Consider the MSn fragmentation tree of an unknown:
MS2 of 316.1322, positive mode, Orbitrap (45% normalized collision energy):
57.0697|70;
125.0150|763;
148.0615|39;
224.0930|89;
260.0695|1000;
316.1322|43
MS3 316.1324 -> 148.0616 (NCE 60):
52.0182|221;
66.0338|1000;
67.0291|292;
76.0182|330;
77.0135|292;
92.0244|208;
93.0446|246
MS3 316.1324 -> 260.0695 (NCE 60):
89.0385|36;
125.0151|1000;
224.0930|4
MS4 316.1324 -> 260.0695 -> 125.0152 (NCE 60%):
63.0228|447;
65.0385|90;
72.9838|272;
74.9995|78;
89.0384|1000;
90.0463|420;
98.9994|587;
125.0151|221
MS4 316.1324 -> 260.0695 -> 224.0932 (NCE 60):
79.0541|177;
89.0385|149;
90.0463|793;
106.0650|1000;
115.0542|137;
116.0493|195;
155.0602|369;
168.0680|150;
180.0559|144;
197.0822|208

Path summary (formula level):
C16H19ClN5+ -(C10H13Cl)-> C6H6N5+
C16H19ClN5+ -(C4H8)-> C12H11ClN5+ -(C5H5N5)-> C7H6Cl+
C16H19ClN5+ -(C4H8)-> C12H11ClN5+ -(ClH)-> C12H10N5+
- Ion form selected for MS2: [M+H]+
- Formula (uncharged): C16H18ClN5
- Translate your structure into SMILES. CCC(C)Nc1ncnc2c1cnn2Cc1ccc(Cl)cc1
